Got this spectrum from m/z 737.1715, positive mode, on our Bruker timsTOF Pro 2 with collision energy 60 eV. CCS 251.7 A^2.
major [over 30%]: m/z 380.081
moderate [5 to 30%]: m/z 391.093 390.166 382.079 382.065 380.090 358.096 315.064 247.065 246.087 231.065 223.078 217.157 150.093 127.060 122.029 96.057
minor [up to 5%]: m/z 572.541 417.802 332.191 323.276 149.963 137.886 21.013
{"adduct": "[2M+Na]+", "neutral_mass": "357.0914", "formula": "C15H20ClN3O3S", "smiles": "CN(CC(=O)N1CCN(C2CC2)c2cc(Cl)ccc21)S(C)(=O)=O"}
